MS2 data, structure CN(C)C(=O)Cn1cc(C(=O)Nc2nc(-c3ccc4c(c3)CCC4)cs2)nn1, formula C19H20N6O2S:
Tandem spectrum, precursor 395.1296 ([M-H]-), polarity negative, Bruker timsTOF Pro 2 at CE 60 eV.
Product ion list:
70.981 3
155.089 3
165.077 6
171.029 3
173.043 78
191.061 4
198.036 5
198.041 8
200.053 42
207.093 5
208.089 4
213.049 80
214.058 100
215.071 6
222.103 45
234.104 7
239.064 22
248.083 4
250.096 7
266.070 5
CCS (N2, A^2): 221.9
